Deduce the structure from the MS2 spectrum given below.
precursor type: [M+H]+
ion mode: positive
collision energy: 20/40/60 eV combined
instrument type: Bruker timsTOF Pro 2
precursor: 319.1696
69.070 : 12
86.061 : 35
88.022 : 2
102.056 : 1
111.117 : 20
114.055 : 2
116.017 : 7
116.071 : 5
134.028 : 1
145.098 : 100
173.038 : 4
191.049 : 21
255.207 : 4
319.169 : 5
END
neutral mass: 318.1613
precursor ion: C14H27N2O4S+
fragments: 173.038 C6H9N2O2S+, 145.098 C6H13N2O2+, 116.071 C5H10NO2+, 116.017 C4H6NOS+, 111.117 C8H15+, 86.061 C4H8NO+, 69.070 C5H9+
formula: C14H26N2O4S
rdbe: 3
groups: amide; sulfonamide; morpholine
smiles: CNC(=O)C1CN(S(=O)(=O)C2CC(C)CC(C)C2)CCO1
